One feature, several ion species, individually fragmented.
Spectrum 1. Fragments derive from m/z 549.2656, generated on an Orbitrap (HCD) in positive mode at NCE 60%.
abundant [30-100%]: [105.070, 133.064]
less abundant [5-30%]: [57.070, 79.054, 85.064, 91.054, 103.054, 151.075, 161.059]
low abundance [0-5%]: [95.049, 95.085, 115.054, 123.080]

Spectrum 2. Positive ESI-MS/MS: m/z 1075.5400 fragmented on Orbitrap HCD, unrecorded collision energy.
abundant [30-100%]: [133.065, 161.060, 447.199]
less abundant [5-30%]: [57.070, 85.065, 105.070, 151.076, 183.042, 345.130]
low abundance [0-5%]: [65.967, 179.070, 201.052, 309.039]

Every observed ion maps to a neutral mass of 526.2764 from 549.2656 as [M+Na]+, 526.2754 from 1075.5400 as [2M+Na]+.
{"formula": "C27H42O10", "fragments": "from the [2M+Na]+ precursor, 447.199 C22H32NaO8+, 345.130 C17H22NaO6+, 161.060 C10H9O2+, 133.065 C9H9O+, 105.070 C8H9+", "class": "Tetracarboxylic acids and derivatives", "smiles": "CC(=O)OC1CC2C(COC(=O)CC(C)C)=COC(OC(=O)CC(C)C)C2C1(O)COC(=O)CC(C)C"}
